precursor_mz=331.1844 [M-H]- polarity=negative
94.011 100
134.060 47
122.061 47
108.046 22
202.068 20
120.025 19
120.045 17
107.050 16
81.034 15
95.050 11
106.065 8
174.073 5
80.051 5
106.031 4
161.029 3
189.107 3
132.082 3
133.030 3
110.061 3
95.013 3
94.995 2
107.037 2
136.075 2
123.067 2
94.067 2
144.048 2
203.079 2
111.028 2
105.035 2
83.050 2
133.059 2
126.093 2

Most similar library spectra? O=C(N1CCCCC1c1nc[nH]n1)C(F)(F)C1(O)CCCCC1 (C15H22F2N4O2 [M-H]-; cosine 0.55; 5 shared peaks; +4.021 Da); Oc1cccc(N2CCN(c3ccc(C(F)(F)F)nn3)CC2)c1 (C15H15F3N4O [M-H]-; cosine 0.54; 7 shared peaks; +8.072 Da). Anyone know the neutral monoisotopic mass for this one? 332.1911. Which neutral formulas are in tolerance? C16H26F2N2O3 (+1.6 ppm), C10H27F2N6O2P (+4.7 ppm), C14H26ClFN6 (+7.6 ppm), C12H22F2N8O (+9.7 ppm); 28 CHNOPSFCl formulas within 10 ppm. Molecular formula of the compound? C16H26F2N2O3. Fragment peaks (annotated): 202.068 C9H10F2NO2-; 134.060 C8H8NO-; 122.061 C7H8NO-; 108.046 C6H6NO-; 94.011 C2H2F2NO-. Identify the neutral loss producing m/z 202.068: C7H15NO. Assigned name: 3-[2,2-difluoro-2-(1-hydroxycyclopentyl)acetamido]-N,N-dimethylcyclohexane-1-carboxamide. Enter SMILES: CN(C)C(=O)C1CCCC(NC(=O)C(F)(F)C2(O)CCCC2)C1. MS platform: Bruker timsTOF Pro 2. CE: 60 eV. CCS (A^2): 177.5.
